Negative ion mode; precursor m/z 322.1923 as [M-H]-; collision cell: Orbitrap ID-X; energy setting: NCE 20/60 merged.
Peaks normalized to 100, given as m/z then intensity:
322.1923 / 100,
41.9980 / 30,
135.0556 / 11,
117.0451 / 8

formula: C20H25N3O
diagnostic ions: 41.9980 = cyanate
rdbe: 10
smiles: O=C(Cc1c[nH]c2ccccc12)N1CC(N2CC3CCCC3C2)C1
